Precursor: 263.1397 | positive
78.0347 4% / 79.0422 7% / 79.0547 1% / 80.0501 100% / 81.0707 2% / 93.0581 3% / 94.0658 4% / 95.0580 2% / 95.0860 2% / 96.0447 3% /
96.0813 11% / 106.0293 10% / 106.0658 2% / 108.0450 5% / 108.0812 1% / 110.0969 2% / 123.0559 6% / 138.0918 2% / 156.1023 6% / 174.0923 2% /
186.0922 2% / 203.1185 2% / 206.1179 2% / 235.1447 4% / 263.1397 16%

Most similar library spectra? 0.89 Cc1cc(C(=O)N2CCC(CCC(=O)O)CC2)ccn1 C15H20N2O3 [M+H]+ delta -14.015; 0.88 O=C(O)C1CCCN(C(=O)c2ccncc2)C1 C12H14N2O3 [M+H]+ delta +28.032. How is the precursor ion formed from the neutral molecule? [M+H]+. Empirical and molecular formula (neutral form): C14H18N2O3. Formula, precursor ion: C14H19N2O3+. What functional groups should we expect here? carboxylic acid; amide; pyridine. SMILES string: O=C(O)CC1CCCN(C(=O)c2ccncc2)CC1. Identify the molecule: 2-[1-(pyridine-4-carbonyl)azepan-4-yl]acetic acid. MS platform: Bruker timsTOF Pro 2. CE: 40 eV. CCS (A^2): 163.3.
